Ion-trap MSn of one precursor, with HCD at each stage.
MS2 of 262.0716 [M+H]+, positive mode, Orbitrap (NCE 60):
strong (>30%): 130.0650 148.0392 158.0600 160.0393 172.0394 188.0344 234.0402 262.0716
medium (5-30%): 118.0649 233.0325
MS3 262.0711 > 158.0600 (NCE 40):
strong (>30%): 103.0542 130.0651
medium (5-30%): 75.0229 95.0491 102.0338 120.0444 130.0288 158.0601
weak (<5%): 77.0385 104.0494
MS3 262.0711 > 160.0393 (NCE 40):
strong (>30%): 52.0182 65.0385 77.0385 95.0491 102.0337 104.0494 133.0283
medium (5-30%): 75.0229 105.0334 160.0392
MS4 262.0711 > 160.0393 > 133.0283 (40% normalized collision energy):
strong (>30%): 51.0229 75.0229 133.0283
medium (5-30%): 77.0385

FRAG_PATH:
C13H12NO5+ -(C3H4O4)-> C10H8NO+
C13H12NO5+ -(C4H6O3)-> C9H6NO2+ -(CHN)-> C8H5O2+
- Assigned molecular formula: C13H11NO5
- Structure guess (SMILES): CCn1cc(C(=O)O)c(=O)c2cc3c(cc21)OCO3
- Which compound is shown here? oxolinic acid
